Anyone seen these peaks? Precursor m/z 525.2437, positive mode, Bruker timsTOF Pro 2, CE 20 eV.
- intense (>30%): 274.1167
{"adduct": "[2M+Na]+", "formula": "C12H17N3O3", "fragments": "274.1167 C12H17N3NaO3+"}
